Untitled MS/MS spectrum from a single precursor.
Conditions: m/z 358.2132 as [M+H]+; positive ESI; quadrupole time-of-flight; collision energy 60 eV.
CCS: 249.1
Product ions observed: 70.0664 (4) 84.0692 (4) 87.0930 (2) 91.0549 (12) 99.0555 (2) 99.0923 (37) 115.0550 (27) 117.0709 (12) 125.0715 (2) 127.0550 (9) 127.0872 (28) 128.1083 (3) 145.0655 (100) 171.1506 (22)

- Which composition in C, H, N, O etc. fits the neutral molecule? C20H27N3O3
- Give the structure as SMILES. N1(C(=O)NCc2oc3ccccc3c2C)CCN(CC2CCOC2)CC1
- Known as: N-[(3-methyl-1-benzofuran-2-yl)methyl]-4-[(oxolan-3-yl)methyl]piperazine-1-carboxamide
